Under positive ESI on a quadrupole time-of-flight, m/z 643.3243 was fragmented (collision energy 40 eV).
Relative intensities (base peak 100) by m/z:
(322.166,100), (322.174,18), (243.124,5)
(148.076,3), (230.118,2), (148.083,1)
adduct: [2M+H]+
formula: C18H19N5O
fragments: 322.166 C18H20N5O+; 243.124 C13H15N4O+
smiles: CN(C)c1cccc(C(=O)Nc2cnn(Cc3ccncc3)c2)c1
